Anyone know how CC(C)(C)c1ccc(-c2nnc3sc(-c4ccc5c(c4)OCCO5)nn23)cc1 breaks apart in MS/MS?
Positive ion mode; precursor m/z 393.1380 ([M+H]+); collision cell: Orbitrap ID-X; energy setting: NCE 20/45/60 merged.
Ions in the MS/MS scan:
{393.1379,100% [C21H21N4O2S+]  175.0503,94%  147.0552,14%  119.0602,10%  160.1120,8%  110.0599,6%  179.0162,5%  92.0493,5%  149.0345,5%  337.0750,5% [C17H13N4O2S+]  95.0490,4% [C6H7O+]  157.0395,3%}
